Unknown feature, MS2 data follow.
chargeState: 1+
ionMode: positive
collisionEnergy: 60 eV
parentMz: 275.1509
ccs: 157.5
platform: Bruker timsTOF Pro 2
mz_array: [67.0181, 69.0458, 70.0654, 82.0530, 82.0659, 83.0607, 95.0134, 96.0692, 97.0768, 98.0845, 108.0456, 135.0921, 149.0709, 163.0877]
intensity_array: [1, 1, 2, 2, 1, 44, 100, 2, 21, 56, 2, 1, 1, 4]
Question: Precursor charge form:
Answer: [M+H]+
Question: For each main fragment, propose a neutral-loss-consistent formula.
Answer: 163.0877 C9H11N2O+; 98.0845 C5H10N2+; 97.0768 C5H9N2+; 95.0134 C5H3O2+; 83.0607 C4H7N2+
Question: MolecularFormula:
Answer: C14H18N4O2
Question: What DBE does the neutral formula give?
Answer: 8
Question: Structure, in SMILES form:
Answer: c1(C2CN(C(=O)c3ccco3)CCN2C)nccn1C
